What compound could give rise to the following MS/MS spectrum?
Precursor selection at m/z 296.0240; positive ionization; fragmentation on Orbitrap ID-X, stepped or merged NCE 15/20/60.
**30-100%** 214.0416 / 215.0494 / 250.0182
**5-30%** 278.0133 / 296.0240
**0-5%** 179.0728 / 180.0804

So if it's [M+H]+, the molecule itself is 296.0240 - 1.0073 = 295.0167 Da.
27 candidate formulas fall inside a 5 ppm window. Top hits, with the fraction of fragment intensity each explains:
C14H11Cl2NO2 +0.1 ppm, 100%
C5H13Cl2FN5O2P -0.2 ppm, 100%
C13H11ClNO3P +0.7 ppm, 100%
C8H8F2N3O5P -0.8 ppm, 98%
Parsimony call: C14H11Cl2NO2 (+0.1 ppm, RDBE 9) beats C13H11ClNO3P, which covers the fragments equally but needs more heteroatom kinds.
Given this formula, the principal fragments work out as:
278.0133 C14H10Cl2NO+, loss of water (H2O)
250.0182 C13H10Cl2N+, loss of formic acid (or H2O + CO) (CH2O2)
215.0494 C13H10ClN+, loss of CH2ClO2
214.0416 C13H9ClN+, loss of CH3ClO2
Give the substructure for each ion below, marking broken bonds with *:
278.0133 *C(=O)Cc1ccccc1Nc1c(Cl)cccc1Cl
250.0182 *Cc1ccccc1Nc1c(Cl)cccc1Cl
Compound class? Benzene and substituted derivatives / Halobenzenes
The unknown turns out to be diclofenac; its formula is C14H11Cl2NO2 and its SMILES is OC(=O)Cc1ccccc1Nc1c(Cl)cccc1Cl.
